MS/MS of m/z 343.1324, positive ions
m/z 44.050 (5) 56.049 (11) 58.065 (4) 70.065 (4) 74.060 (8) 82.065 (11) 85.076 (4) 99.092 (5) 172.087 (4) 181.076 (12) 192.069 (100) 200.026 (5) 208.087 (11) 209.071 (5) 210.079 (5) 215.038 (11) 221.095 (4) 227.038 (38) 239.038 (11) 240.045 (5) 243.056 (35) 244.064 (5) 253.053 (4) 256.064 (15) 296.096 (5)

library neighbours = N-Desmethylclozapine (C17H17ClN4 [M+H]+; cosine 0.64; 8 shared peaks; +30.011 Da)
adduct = [M+H]+
formula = C18H19ClN4O
groups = aniline nitrogen, benzene ring, piperazine, aryl chloride
smiles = c1cccc2c1C(N1CC[N+](C)([O-])CC1)=Nc1cc(Cl)ccc1N2
name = Clozapine N-oxide
instrument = Orbitrap ID-X
collision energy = 60% (normalized)
